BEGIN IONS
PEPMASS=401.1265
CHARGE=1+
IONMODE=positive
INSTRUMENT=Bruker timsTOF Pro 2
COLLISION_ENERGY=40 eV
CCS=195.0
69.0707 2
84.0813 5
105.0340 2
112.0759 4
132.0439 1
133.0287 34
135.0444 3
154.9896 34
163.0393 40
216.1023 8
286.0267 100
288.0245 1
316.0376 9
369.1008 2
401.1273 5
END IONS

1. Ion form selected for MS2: [M+H]+
2. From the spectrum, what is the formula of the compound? C21H21ClN2O4
3. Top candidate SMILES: Clc1cc(NC(=O)c2cccc(C(=O)OC)c2)ccc1C(=O)N1CCCCC1
